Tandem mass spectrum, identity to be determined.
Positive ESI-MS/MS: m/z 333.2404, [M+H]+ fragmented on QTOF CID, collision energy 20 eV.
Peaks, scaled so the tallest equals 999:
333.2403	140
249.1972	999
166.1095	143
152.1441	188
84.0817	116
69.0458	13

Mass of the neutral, [M+H]+ basis: 333.2404 - 1.0073 = 332.2331 Da
Entry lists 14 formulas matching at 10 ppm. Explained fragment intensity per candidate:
C14H29FN6O2 -1.4 ppm, 100%
C17H28N6O +2.0 ppm, 100%
C15H33N4O2P -3.0 ppm, 100%
C16H33ClN4O -3.5 ppm, 100%
C14H32N6OS -8.1 ppm, 90%
Parsimony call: C17H28N6O (+2.0 ppm, RDBE 7) beats C14H29FN6O2, which covers the fragments equally but needs more heteroatom kinds.
Main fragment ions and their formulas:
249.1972 C15H25N2O+, loss of C2H4N4
166.1095 C7H12N5+, loss of C10H17NO
152.1441 C10H18N+, loss of C7H11N5O
84.0817 C5H10N+, loss of C12H19N5O
Annotated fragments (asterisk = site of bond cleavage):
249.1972 *CN1CCCC1C(=O)N1CCCC1C1CCCC1
166.1095 *C1CCCN1Cc1nnnn1C
84.0817 *CN1CCCC1*
Formula C17H28N6O - structure Cn1nnnc1CN1CCCC1C(=O)N1CCCC1C1CCCC1.
